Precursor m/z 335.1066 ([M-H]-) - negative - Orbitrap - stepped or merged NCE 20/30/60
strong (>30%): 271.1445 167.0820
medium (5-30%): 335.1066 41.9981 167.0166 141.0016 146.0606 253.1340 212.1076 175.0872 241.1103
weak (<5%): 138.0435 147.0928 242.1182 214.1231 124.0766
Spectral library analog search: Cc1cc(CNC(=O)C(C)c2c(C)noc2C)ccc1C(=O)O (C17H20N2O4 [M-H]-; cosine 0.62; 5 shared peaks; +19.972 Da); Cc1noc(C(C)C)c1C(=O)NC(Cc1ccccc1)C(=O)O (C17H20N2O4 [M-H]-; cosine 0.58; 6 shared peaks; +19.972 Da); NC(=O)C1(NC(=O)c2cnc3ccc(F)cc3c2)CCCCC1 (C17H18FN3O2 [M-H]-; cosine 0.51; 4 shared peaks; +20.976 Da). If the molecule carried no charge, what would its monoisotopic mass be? 336.1144. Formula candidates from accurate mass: C16H20N2O4S (-1.5 ppm), C10H19F3N2O7 (-1.7 ppm), C10H23Cl2FN4O3 (+2.2 ppm), C16H26ClFS2 (-2.9 ppm), C24H16O2 (-3.4 ppm); 42 CHNOPSFCl formulas within 5 ppm. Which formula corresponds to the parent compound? C16H20N2O4S. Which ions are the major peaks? 271.1445 C16H19N2O2-, 167.0820 C8H11N2O2-, 41.9981 CNO-. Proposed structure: CNC(=O)C1(NC(=O)C2Cc3ccccc3S2(=O)=O)CCCC1.
